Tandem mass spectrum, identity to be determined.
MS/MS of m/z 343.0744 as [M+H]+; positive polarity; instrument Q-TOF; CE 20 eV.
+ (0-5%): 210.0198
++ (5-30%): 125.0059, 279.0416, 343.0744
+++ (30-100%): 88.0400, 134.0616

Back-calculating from [M+H]+, 343.0744 - 1.0073 yields a neutral mass of 342.0671 Da.
Accurate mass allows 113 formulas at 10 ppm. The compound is C12H14F4N2O3S (+2.9 ppm, 5 rings plus double bonds).
Sub-formulas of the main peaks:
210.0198 C7H7F3NOS+, loss of C5H8FNO2
134.0616 C5H9FNO2+, loss of C7H6F3NOS
125.0059 C6H5OS+, loss of C6H10F4N2O2
88.0400 C3H6NO2+, loss of C9H9F4NOS
Proposed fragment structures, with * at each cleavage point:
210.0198 *N=S(=O)(c1ccccc1)C(F)(F)F
134.0616 *CCNC(=O)OCCF
The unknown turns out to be 2-fluoroethyl N-(2-{[oxo(phenyl)(trifluoromethyl)-lambda6-sulfanylidene]amino}ethyl)carbamate; its formula is C12H14F4N2O3S and its SMILES is O=C(NCCN=S(=O)(c1ccccc1)C(F)(F)F)OCCF.
